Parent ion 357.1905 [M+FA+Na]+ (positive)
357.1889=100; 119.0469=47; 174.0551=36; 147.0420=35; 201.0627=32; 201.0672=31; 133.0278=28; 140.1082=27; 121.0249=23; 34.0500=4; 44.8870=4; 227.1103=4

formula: C16H24N4O
precursor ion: C17H26N4NaO3+
fragments: 140.1082 C8H14NO+; 119.0469 C6H8NaO+
rdbe: 7
smiles: C1(c2nccc(NCC3(C(=O)N(C)C)CCCC3)n2)CC1
instrument: Bruker timsTOF Pro 2
collision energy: 20/40/60 eV combined
ccs: 186.8
